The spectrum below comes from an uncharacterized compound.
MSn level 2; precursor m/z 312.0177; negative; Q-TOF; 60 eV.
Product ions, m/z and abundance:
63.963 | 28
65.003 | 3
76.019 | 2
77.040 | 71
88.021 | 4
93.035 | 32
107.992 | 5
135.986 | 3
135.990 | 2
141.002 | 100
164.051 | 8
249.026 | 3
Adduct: [M-H]-
Neutral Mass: 313.0243
Precursor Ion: C13H11FNO3S2-
Fragments: 249.026 C12H8FNO2S-, 141.002 C6H5O2S-, 135.986 C6H2NOS-, 107.992 C5H2NS-, 77.040 C6H5-, 63.963 O2S-
Formula: C13H12FNO3S2
Rdbe: 8
Groups: aniline nitrogen; sulfonamide; benzene ring; aryl fluoride
Smiles: CS(=O)c1ccc(NS(=O)(=O)c2ccccc2)cc1F
